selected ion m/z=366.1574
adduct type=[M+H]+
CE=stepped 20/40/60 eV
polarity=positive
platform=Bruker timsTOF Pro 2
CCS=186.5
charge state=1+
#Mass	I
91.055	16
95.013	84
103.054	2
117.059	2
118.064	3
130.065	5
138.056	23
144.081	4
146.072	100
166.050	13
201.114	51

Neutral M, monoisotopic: 365.1488
Elemental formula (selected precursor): C19H20N5O3+
Write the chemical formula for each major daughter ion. 201.114 C11H13N4+, 166.050 C8H8NO3+, 146.072 C8H8N3+, 138.056 C7H8NO2+, 95.013 C5H3O2+
Ion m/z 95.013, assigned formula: C5H3O2+
Fragment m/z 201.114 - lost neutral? C8H7NO3
Which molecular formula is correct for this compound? C19H19N5O3
Rings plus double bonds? 13
Identify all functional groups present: amide; benzene ring; furan
Propose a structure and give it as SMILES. CC(NC(=O)c1ccoc1)C(=O)N1CC(n2cc(-c3ccccc3)nn2)C1
